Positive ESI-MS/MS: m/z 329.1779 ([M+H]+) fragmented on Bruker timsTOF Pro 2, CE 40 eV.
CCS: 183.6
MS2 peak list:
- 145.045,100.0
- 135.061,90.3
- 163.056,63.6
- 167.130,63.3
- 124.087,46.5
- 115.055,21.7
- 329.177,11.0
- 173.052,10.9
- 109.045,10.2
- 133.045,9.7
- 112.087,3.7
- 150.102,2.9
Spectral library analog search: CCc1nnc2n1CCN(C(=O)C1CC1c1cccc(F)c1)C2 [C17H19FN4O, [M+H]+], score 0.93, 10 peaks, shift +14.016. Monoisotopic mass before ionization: 328.1699. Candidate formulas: C12H29ClN4O2S (+2.0 ppm), C18H21FN4O (+2.1 ppm), C10H28N6O2S2 (-2.7 ppm), C15H27F3O2S (+6.8 ppm), C15H31ClFO2P (-8.5 ppm); 39 CHNOPSFCl formulas within 10 ppm. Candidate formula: C18H21FN4O. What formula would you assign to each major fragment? 167.130 C8H15N4+; 163.056 C10H8FO+; 145.045 C10H6F+; 135.061 C9H8F+; 124.087 C6H10N3+. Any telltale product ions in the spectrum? 109.045 = fluorobenzyl. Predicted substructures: amide; benzene ring; aryl fluoride. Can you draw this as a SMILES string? CC(C)c1nnc2n1CCN(C(=O)C1CC1c1ccc(F)cc1)C2. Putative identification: 7-[2-(4-fluorophenyl)cyclopropanecarbonyl]-3-(propan-2-yl)-5H,6H,7H,8H-[1,2,4]triazolo[4,3-a]pyrazine.
